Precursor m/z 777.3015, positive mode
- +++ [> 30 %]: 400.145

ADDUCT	[2M+Na]+
FORMULA	C19H21F2N3O3
PRECURSOR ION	C38H42F4N6NaO6+
INSTRUMENT	Bruker timsTOF Pro 2
COLLISION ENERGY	40 eV
CCS	270.2
